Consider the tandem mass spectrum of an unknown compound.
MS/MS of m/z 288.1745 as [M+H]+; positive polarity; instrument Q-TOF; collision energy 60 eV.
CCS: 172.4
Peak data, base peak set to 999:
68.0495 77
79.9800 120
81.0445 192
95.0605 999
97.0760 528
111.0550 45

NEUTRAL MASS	287.1667
FORMULA	C13H25N3O2S
RDBE	3
GROUPS	sulfonamide, pyrazole
SMILES	CCCCC(CCC)NS(=O)(=O)c1cn(C)nc1C
